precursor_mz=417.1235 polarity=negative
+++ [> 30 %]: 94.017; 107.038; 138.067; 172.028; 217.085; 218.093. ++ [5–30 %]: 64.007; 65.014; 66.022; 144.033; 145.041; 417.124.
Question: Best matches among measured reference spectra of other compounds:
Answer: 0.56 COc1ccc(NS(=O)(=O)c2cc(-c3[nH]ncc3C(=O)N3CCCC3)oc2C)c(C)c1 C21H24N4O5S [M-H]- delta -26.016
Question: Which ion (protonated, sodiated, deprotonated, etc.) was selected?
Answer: [M-H]-
Question: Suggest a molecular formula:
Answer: C19H22N4O5S
Question: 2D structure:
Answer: CCOc1ccc(NS(=O)(=O)c2cc(-c3[nH]ncc3C(=O)N(C)C)oc2C)cc1
Question: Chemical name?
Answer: 5-{4-[(4-ETHOXYPHENYL)SULFAMOYL]-5-METHYLFURAN-2-YL}-N,N-DIMETHYL-1H-PYRAZOLE-4-CARBOXAMIDE
Question: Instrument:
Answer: Orbitrap ID-X, MSn scans merged into one pseudo-MS2
Question: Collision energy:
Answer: NCE 20/40/45/60 merged
